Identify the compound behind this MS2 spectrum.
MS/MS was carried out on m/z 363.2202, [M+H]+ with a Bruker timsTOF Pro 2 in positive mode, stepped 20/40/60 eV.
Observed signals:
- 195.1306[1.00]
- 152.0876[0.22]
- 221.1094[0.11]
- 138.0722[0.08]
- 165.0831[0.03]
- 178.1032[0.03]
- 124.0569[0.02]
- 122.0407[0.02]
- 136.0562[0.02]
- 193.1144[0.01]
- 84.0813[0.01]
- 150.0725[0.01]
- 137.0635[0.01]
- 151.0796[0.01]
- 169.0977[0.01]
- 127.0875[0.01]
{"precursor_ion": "C19H28FN4O2+", "formula": "C19H27FN4O2", "rdbe": "8", "groups": "amide, aniline nitrogen, urea, benzene ring, piperidine, piperazine, aryl fluoride", "smiles": "CC(=O)N1CCC(NC(=O)N2CCN(c3ccccc3F)CC2C)CC1"}
